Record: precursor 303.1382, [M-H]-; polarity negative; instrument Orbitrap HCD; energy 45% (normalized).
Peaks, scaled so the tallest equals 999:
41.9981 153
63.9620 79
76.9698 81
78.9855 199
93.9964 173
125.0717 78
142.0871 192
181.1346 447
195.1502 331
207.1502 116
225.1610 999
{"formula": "C13H24N2O4S", "smiles": "C1CC(C(=O)NC2CCCN(S(C)(=O)=O)C2)CC(C)O1"}
